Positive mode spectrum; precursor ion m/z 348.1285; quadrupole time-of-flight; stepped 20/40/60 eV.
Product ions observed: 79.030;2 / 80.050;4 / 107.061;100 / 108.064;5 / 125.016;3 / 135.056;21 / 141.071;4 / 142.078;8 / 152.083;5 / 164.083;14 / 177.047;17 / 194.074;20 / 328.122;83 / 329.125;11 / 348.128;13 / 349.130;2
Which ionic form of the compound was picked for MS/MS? [M+H]+. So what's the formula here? C18H19ClFN3O. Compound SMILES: CC(C(=O)N1CCC(F)(c2ccccc2Cl)CC1)c1ncccn1.
